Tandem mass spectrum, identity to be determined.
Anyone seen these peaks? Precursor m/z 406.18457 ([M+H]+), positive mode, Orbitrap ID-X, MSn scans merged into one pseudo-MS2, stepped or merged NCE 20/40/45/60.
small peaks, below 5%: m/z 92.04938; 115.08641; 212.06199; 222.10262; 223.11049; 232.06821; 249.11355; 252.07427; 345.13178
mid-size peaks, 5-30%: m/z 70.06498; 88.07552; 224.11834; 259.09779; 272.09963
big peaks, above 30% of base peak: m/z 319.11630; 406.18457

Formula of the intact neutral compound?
C20H22F3N5O
Structural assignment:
FC(F)(F)c1nn2c(N3CCN(CCO)CC3)cc(C)nc2c1-c1ccccc1
Which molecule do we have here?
2-(4-(5-methyl-3-phenyl-2-(trifluoromethyl)pyrazolo[1,5-a]pyrimidin-7-yl)piperazin-1-yl)ethanol
